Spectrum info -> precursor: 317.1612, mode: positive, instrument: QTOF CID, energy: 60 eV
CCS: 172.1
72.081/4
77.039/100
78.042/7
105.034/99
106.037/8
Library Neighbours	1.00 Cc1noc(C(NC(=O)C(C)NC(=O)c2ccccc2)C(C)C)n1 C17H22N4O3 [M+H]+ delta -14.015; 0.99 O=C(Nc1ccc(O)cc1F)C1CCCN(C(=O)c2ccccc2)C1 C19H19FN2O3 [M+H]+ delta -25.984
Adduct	[M+H]+
Formula	C16H20N4O3
Precursor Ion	C16H21N4O3+
Rdbe	9
Smiles	Cc1noc(C(NC(=O)CNC(=O)c2ccccc2)C(C)C)n1
